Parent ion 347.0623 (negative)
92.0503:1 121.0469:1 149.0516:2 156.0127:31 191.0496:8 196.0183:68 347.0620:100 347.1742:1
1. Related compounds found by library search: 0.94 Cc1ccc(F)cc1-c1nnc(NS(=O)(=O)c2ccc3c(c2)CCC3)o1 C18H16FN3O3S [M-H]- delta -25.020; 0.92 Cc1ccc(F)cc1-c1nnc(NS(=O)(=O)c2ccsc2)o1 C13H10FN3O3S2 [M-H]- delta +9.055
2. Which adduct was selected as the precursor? [M-H]-
3. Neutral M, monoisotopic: 348.0692
4. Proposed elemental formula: C15H13FN4O3S
5. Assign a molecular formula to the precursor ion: C15H12FN4O3S-
6. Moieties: sulfonamide, benzene ring, pyridine, aryl fluoride
7. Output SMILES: Cc1ccc(S(=O)(=O)Nc2nnc(-c3cc(F)ccc3C)o2)cn1
8. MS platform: Bruker timsTOF Pro 2
9. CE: 20 eV
10. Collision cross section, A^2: 179.7
